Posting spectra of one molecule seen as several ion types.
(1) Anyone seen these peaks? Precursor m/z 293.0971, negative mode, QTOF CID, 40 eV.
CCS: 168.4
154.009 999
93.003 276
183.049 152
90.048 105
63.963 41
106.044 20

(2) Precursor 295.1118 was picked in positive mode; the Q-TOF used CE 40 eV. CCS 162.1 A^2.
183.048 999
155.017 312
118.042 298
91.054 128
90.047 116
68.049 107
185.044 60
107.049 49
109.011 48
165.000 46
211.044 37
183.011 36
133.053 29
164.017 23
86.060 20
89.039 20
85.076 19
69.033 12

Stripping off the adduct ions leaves 294.1044 from 293.0971 as [M-H]-, 294.1045 from 295.1118 as [M+H]+.
{"formula": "C14H18N2O3S", "fragments": "from the [M+H]+ precursor, 183.048 C9H11O2S+, 155.017 C7H7O2S+, 118.042 C8H6O+, 91.054 C7H7+, 90.047 C7H6+", "smiles": "CCS(=O)(=O)c1cccc(CC(=O)NC(C)CC#N)c1"}
